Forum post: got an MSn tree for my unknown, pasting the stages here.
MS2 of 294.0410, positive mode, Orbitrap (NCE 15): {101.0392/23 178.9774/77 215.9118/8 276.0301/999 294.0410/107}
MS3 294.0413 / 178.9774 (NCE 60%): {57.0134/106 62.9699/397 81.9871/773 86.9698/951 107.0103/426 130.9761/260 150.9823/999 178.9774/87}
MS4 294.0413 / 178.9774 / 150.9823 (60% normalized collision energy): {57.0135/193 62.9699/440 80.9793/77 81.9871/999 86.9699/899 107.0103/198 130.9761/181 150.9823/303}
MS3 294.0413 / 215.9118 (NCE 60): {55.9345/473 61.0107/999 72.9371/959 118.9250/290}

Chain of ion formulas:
C11H11F3NO3S+, minus C5H9NO2 gives C6H2F3OS+, minus CO gives C5H2F3S+
Determine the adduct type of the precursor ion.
[M+H]+
Molecular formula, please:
C11H10F3NO3S
Structure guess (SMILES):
O=C(NCC1(C(=O)O)CC1)c1cscc1C(F)(F)F
